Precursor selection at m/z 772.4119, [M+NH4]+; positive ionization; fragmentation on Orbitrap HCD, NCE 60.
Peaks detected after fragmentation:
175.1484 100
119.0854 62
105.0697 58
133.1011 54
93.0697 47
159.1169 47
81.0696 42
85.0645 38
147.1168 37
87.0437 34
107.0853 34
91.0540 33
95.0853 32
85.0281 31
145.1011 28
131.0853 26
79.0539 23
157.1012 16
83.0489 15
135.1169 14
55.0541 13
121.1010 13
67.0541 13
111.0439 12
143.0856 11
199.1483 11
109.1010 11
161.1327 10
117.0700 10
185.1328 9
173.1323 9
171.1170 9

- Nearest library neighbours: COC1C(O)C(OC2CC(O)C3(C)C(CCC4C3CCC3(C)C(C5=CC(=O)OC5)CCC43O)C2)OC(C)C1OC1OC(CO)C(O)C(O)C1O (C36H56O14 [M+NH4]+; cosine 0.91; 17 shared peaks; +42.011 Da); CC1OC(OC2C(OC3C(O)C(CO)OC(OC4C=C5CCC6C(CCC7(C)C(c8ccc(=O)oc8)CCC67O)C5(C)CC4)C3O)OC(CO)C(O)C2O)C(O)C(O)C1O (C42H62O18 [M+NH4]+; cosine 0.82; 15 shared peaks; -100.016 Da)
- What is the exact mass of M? 754.3776
- what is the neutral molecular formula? C38H58O15
- Fragment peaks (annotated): 175.1484 C13H19+; 119.0854 C9H11+; 105.0697 C8H9+
- Which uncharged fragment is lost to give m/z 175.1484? C25H43NO15
- Unsaturation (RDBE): 10
- Compound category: Lipids and lipid-like molecules > Steroids and steroid derivatives > Steroid lactones
- Identify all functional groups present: ester; lactone; alcohol; methoxy; steroid-type tetracycle
- Identify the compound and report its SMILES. O(C1CC2CCC3C(CCC4(C)C(C5=CC(=O)OC5)CCC34O)C2(C)C(OC(C)=O)C1)C1OC(CO)C(OC2OC(C)C(O)C(OC)C2O)C(O)C1O
